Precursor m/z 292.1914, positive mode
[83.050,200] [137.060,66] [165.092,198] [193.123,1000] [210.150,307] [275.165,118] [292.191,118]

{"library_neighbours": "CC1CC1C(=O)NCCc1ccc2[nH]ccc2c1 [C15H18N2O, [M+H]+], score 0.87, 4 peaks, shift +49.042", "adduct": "[M+H]+", "neutral_mass": "291.1834", "candidate_formulas": "C10H25N7OS (0.0 ppm), C17H25NO3 (+2.3 ppm), C15H27F2NS (+3.1 ppm), C12H26ClN5O (+5.3 ppm), C15H22FN5 (-6.2 ppm); 9 CHNOPSFCl formulas within 10 ppm", "formula": "C17H25NO3", "fragments": "275.165 C17H23O3+; 210.150 C12H20NO2+; 193.123 C12H17O2+; 165.092 C10H13O2+; 137.060 C8H9O2+; 83.050 C5H7O+", "groups": "amide; benzene ring", "smiles": "CCOc1ccc(CCNC(=O)C2CC2C)cc1OCC", "instrument": "Bruker timsTOF Pro 2", "collision_energy": "20 eV", "ccs": "170.0"}
